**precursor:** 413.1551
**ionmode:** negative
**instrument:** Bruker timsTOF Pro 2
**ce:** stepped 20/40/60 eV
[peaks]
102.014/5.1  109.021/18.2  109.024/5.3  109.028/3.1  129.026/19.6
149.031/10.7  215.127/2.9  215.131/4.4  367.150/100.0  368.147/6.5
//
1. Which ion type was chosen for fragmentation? [M+HCOO]-
2. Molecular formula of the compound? C16H19F3N6O
3. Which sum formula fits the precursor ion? C17H20F3N6O3-
4. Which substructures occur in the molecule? amide; tertiary amine; pyridine; piperazine; pyrazole; trifluoromethyl
5. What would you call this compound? N-[6-(4-methylpiperazin-1-yl)pyridin-3-yl]-1-(2,2,2-trifluoroethyl)-1H-pyrazole-4-carboxamide
6. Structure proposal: CN1CCN(c2ccc(NC(=O)c3cnn(CC(F)(F)F)c3)cn2)CC1
